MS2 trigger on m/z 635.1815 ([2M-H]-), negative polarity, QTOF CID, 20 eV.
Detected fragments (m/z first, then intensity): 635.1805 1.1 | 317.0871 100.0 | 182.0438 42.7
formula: C12H13F3N4O3
smiles: Cc1nccc(NC(=O)N2CC(C(=O)O)C(C(F)(F)F)C2)n1
